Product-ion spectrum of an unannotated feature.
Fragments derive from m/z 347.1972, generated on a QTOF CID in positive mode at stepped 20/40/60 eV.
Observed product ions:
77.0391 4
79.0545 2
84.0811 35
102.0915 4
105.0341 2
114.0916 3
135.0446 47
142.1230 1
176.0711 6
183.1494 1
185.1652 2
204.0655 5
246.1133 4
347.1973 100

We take [M+H]+, so the intact neutral weighs 347.1972 - 1.0073 = 346.1899 Da.
A 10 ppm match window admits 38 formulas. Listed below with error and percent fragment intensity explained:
C12H26N8O2S -0.1 ppm, 91%
C19H26N2O4 +1.9 ppm, 96%
C13H27N6O3P +4.9 ppm, 95%
C12H23FN8O3 +6.4 ppm, 95%
C15H22N8O2 +9.7 ppm, 92%
C19H26N2O4 is favoured by the fragmentation data (+1.9 ppm; RDBE 8).
What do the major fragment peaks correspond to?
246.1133 C14H16NO3+, loss of C5H11NO
204.0655 C11H10NO3+, loss of C8H17NO
176.0711 C10H10NO2+, loss of C9H17NO2
135.0446 C8H7O2+, loss of C11H20N2O2; methylenedioxybenzyl or methoxybenzoyl
102.0915 C5H12NO+, loss of C14H15NO3
84.0811 C5H10N+, loss of C14H17NO4; tetrahydropyridinium (piperidine type)
77.0391 C6H5+, loss of C13H22N2O4; phenyl
Bond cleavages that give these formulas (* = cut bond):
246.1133 *C1CCN(C(=O)Cc2ccc3c(c2)OCO3)CC1
135.0446 *Cc1ccc2c(c1)OCO2
102.0915 *N1CCOC(C)C1
84.0811 *C1CCN(*)CC1
Formula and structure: C19H26N2O4; CC1CN(C2CCN(C(=O)Cc3ccc4c(c3)OCO4)CC2)CCO1
Because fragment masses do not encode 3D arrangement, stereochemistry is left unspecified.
